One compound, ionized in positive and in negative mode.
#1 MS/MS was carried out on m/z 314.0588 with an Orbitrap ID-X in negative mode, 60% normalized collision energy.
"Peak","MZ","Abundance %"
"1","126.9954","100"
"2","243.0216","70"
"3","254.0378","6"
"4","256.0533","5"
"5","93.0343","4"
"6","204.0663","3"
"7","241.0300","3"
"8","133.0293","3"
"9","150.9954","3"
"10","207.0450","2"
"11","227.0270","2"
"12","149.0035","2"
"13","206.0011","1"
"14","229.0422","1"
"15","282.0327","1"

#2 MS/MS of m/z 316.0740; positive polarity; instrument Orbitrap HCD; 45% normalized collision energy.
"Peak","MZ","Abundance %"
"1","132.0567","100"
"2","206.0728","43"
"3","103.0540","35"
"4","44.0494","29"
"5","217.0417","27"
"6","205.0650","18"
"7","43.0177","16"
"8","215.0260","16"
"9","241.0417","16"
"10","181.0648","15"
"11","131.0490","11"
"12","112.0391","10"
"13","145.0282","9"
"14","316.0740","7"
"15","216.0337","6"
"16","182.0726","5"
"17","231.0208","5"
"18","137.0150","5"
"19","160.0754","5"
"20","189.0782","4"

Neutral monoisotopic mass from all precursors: 315.0661 from 314.0588 as [M-H]-; 315.0667 from 316.0740 as [M+H]+.
Composition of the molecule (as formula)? C17H14ClNO3
Formula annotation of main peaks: from the [M-H]- precursor, 256.0533 C15H11ClNO-; 254.0378 C15H9ClNO-; 243.0216 C14H8ClO2-; 126.9954 C6H4ClO-; 93.0343 C6H5O-
Tentative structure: C1(c2ccccc2Oc2ccc(Cl)cc2)=C(O)CN(C)C1=O
